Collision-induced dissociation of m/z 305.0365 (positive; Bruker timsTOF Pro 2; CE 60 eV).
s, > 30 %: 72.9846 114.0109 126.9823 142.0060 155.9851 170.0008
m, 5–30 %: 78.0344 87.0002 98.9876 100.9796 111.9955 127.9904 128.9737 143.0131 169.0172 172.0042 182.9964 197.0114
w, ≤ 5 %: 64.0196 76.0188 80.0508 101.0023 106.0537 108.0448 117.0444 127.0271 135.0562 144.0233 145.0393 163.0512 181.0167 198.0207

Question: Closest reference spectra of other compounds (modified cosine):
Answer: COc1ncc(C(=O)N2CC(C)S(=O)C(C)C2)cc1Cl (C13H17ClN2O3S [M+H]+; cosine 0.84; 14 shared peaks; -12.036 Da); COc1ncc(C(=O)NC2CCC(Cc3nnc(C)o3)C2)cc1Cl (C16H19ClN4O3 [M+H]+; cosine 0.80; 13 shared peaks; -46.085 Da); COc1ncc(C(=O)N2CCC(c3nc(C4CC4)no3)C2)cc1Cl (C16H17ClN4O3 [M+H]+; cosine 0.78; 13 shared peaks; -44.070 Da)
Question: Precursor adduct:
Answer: [M+H]+
Question: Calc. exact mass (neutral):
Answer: 304.0285
Question: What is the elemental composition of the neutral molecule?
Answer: C11H13ClN2O4S
Question: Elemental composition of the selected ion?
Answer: C11H14ClN2O4S+
Question: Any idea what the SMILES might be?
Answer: COc1ncc(C(=O)NC2CCS(=O)(=O)C2)cc1Cl
